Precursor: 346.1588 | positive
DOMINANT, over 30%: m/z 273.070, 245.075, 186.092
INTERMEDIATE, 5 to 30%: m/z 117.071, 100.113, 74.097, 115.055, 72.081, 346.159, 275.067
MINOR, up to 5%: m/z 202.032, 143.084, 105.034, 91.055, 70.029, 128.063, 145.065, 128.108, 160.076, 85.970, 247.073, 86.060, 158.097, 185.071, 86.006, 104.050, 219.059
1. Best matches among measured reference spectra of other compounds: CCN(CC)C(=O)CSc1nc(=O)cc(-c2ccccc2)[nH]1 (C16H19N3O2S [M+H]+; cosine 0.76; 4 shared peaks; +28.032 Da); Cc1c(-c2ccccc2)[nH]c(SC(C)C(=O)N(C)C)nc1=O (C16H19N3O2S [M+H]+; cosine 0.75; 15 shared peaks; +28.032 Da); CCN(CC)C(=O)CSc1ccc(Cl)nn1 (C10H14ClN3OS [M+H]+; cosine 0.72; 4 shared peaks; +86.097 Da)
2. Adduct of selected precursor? [M+H]+
3. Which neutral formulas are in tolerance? C13H26F2NO5P (-0.4 ppm), C12H22F3N3O5 (+1.1 ppm), C18H23N3O2S (+1.2 ppm), C15H19N7O3 (-9.9 ppm), C15H24F5NS (-10.0 ppm); 58 CHNOPSFCl formulas within 10 ppm
4. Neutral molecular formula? C18H23N3O2S
5. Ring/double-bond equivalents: 9
6. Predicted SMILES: n1c(SC(C)C(=O)N(C)C(C)C)[nH]c(-c2ccccc2)c(C)c1=O
7. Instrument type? Bruker timsTOF Pro 2
8. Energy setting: 20/40/60 eV combined
9. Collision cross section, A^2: 182.3
